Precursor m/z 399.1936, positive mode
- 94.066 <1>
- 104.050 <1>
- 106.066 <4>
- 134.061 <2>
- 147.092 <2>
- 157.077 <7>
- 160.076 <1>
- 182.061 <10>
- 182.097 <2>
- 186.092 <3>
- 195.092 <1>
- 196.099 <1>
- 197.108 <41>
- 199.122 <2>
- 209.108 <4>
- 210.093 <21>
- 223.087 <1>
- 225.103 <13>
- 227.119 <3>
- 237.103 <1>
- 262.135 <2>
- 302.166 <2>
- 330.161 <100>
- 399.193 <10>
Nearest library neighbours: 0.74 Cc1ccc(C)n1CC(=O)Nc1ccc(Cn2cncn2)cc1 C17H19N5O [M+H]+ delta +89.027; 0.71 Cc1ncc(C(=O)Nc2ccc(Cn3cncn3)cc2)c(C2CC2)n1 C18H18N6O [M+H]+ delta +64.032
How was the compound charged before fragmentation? [M+H]+
Enter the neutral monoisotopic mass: 398.1855
Give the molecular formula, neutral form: C23H22N6O
PRECURSOR_FORMULA: C23H23N6O+
Structure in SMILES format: O=C(Nc1ccccc1Cn1cncn1)C1CCn2c(cnc2-c2ccccc2)C1
Which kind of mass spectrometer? Bruker timsTOF Pro 2
Energy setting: 40 eV
Collision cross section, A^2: 201.0
